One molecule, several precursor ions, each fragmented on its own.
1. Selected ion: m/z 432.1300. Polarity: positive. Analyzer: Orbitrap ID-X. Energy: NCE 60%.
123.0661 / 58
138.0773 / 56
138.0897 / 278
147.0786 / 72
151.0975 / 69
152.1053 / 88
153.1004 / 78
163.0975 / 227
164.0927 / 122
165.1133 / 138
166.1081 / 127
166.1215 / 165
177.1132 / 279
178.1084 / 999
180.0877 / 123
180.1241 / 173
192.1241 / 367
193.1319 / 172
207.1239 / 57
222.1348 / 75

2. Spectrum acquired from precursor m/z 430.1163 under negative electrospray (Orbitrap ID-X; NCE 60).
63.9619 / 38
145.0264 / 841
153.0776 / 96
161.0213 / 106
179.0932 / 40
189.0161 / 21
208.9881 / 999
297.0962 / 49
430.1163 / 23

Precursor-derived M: 431.1227 from 432.1300 as [M+H]+, 431.1236 from 430.1163 as [M-H]-.
Provide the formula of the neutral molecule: C17H20F3N5O3S. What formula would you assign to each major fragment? from the [M-H]- precursor, 179.0932 C8H11N4O-; 145.0264 C7H4F3-; 63.9619 O2S-. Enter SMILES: CN(C)c1nc(N2CCOCC2)ncc1NS(=O)(=O)c1cccc(C(F)(F)F)c1.
